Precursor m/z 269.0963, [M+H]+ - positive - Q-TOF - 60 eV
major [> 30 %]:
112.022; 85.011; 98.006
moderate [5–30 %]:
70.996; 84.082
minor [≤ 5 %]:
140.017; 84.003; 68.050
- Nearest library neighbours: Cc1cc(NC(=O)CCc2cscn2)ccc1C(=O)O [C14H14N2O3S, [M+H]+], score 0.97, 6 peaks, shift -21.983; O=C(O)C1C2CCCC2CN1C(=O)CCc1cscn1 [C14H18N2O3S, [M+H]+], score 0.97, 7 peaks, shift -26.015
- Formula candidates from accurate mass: C12H13F5O (+1.4 ppm), C12H16N2O3S (+3.2 ppm), C9H14F2N2O5 (+7.3 ppm), C14H17ClO3 (+9.0 ppm), C13H17O4P (+9.6 ppm); 29 CHNOPSFCl formulas within 10 ppm
- Which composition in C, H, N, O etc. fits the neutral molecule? C12H16N2O3S
- Structure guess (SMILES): CC1(C(=O)O)CCN(C(=O)CCc2cscn2)C1
- Annotated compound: 3-methyl-1-[3-(1,3-thiazol-4-yl)propanoyl]pyrrolidine-3-carboxylic acid
